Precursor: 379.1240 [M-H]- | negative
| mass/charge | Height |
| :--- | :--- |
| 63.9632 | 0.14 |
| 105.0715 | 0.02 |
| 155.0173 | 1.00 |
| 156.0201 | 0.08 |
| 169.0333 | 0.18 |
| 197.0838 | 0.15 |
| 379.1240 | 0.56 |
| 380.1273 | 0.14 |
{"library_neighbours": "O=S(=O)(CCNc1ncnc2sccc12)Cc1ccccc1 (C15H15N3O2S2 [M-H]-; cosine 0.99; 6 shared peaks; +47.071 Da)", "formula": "C20H20N4O2S", "fragments": "197.0838 C11H9N4-, 169.0333 C8H9O2S-, 155.0173 C7H7O2S-", "smiles": "Cc1cc2nc(NCCS(=O)(=O)Cc3ccccc3)c3ccccc3n2n1", "instrument": "Bruker timsTOF Pro 2", "collision_energy": "20 eV", "ccs": "189.2"}
